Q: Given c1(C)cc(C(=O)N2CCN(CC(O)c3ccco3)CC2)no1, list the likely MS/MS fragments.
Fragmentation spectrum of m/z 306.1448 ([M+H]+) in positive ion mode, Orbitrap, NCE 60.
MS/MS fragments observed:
DOMINANT (30-100%): m/z 179.082,128.034,80.049
INTERMEDIATE (5-30%): m/z 162.055,153.066,106.065,79.054,68.049
